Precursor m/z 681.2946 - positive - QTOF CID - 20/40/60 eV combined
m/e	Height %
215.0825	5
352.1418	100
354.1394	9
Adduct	[2M+Na]+
Formula	C13H23N5O3S
Smiles	O=C(Nc1cnn(CC)c1)N(C)C1CCN(S(C)(=O)=O)CC1
